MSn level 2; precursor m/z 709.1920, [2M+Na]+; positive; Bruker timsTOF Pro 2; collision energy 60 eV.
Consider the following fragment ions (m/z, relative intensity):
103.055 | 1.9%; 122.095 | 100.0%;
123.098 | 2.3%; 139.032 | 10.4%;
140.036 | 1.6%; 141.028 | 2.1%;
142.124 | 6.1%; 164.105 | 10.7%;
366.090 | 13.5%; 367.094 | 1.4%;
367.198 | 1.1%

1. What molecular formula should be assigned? C16H22ClNO3S
2. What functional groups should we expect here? amide, sulfone, benzene ring, piperidine, aryl chloride
3. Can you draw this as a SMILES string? CC1CCN(C(=O)CS(=O)(=O)C(C)c2ccc(Cl)cc2)CC1
